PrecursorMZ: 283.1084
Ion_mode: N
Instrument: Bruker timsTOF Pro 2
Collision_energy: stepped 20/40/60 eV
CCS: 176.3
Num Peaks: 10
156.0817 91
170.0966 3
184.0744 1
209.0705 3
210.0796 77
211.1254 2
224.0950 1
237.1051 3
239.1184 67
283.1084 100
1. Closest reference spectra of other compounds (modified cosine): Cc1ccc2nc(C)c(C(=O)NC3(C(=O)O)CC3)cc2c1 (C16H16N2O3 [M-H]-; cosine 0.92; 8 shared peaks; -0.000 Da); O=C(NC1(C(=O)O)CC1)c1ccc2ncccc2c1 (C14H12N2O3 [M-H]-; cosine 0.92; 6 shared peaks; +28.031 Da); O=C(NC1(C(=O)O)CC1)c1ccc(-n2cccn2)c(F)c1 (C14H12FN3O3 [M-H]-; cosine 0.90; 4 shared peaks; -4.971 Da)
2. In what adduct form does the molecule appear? [M-H]-
3. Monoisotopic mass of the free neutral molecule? 284.1161
4. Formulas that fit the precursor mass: C16H16N2O3 (-1.5 ppm), C7H18FN6O3P (-1.9 ppm), C16H19ClF2 (+4.7 ppm), C14H15F3N2O (+7.1 ppm), C13H23ClF2S (-7.1 ppm); 31 CHNOPSFCl formulas within 10 ppm
5. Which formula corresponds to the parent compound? C16H16N2O3
6. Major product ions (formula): 239.1184 C15H15N2O-; 210.0796 C13H10N2O-; 209.0705 C13H9N2O-; 156.0817 C11H10N-
7. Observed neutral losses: CO2 (carbon dioxide) to 239.1184
8. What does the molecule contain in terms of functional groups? carboxylic acid; amide; benzene ring; pyridine
9. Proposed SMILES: Cc1ccc2cc(C(=O)NC3(C(=O)O)CC3)c(C)nc2c1
